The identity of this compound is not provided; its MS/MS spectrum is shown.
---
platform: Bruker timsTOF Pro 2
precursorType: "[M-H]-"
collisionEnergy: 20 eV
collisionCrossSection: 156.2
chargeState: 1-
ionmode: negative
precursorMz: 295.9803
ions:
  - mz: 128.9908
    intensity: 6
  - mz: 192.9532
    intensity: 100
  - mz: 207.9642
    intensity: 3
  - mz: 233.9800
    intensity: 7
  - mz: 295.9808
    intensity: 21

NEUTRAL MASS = 296.9874
PRECURSOR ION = C9H8ClFNO5S-
FORMULA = C9H9ClFNO5S
RDBE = 5
GROUPS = carboxylic acid, alcohol, sulfonamide, benzene ring, aryl fluoride, aryl chloride
SMILES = Fc1ccc(S(=O)(=O)NC(CO)C(=O)O)cc1Cl
NAME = (2R)-2-(3-chloro-4-fluorobenzenesulfonamido)-3-hydroxypropanoic acid
